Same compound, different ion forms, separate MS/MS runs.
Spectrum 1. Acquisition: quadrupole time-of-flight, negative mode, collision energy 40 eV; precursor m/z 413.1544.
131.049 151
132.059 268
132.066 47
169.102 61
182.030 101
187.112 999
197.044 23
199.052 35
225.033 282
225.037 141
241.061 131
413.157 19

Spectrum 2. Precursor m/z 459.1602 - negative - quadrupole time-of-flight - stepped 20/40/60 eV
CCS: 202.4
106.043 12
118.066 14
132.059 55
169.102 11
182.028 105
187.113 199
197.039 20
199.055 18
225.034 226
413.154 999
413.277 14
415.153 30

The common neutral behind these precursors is 414.1617 from 413.1544 as [M-H]-; 414.1620 from 459.1602 as [M+HCOO]-.
Q: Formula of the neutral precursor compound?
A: C22H26N2O4S
Q: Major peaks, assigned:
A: from the [M-H]- precursor, 225.033 C9H9N2O3S-, 187.112 C13H15O-, 132.059 C9H8O-, 131.049 C9H7O-
Q: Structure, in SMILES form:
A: CC(NC(=O)C1CC12CC(C)(C)Oc1ccccc12)c1cccc(S(N)(=O)=O)c1
